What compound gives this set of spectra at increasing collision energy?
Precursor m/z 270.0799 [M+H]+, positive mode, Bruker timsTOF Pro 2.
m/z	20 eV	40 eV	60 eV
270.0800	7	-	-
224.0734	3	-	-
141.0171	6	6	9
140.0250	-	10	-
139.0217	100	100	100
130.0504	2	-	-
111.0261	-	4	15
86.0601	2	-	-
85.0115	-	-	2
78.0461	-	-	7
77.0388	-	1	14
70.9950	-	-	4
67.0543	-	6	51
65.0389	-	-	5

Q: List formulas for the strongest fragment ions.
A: 139.0217 C7H7OS+; 111.0261 C6H7S+
Q: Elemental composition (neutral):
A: C12H15NO4S
Q: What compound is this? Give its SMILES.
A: Cc1cc(C(=O)N2CCOC(C(=O)O)C2)sc1C
